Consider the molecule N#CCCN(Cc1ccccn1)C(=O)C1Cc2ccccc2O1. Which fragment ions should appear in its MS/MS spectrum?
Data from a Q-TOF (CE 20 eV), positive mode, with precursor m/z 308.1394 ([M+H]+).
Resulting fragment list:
strong (>30%): 162.103 [C9H12N3+] 308.139 [C18H18N3O2+]
medium (5-30%): 109.076 [C6H9N2+] 119.049 [C8H7O+] 121.076 [C7H9N2+] 214.110 [C13H14N2O+]
weak (<5%): 91.054 [C7H7+] 255.113 [C15H15N2O2+] 290.128 [C18H16N3O+]
